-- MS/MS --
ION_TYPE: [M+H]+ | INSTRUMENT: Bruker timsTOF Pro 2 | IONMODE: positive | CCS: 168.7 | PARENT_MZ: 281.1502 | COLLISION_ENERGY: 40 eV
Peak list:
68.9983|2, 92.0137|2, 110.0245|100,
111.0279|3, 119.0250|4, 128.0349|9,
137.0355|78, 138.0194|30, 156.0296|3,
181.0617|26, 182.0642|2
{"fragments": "181.0617 C8H9N2O3+; 138.0194 C6H4NO3+; 137.0355 C6H5N2O2+; 119.0250 C6H3N2O+; 110.0245 C5H4NO2+", "formula": "C14H20N2O4", "smiles": "CC(C)CC1COCCN1C(=O)c1cc(O)cc(O)n1", "name": "6-[3-(2-methylpropyl)morpholine-4-carbonyl]pyridine-2,4-diol"}
